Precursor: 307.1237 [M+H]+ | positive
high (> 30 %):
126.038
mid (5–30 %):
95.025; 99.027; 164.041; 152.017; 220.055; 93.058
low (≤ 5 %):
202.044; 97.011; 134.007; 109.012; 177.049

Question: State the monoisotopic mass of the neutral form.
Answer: 306.1150
Question: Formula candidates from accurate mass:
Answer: C11H19FN4O3S (+0.8 ppm), C14H18N4O2S (+4.5 ppm), C12H20FN2O4P (+6.4 ppm), C11H22ClF3N2S (+6.5 ppm), C17H20FO2P (-6.8 ppm); 43 CHNOPSFCl formulas within 10 ppm
Question: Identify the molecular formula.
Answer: C14H18N4O2S
Question: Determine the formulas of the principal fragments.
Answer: 164.041 C8H8N2S+, 152.017 C7H6NOS+, 126.038 C6H8NS+, 99.027 C5H7S+, 95.025 C4H3N2O+
Question: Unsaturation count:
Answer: 8
Question: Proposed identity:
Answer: N-[2-(morpholin-4-yl)-2-(thiophen-2-yl)ethyl]-1H-imidazole-2-carboxamide
Question: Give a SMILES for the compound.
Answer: O=C(NCC(c1cccs1)N1CCOCC1)c1ncc[nH]1
Question: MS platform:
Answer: Bruker timsTOF Pro 2
Question: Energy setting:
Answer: 40 eV
